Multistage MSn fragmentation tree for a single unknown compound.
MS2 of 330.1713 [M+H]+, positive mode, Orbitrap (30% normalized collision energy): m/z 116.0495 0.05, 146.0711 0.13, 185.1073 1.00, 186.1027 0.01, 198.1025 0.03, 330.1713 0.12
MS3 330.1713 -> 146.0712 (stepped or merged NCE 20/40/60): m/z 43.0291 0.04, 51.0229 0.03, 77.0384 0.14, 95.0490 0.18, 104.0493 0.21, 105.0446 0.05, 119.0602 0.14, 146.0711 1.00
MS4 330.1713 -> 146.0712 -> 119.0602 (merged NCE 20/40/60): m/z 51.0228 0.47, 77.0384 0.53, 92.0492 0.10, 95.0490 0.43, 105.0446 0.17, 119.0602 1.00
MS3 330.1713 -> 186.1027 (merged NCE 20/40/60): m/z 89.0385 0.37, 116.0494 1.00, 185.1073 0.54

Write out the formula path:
C20H20N5+ -(C12H12N2)-> C8H8N3+ -(CHN)-> C7H7N2+
C20H20N5+ -(C9H8N2)-> C11H12N3+
Write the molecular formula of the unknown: C20H19N5
SMILES: N#Cc1ccc(CN2CCCC2c2nc(-c3ccccc3)n[nH]2)cc1
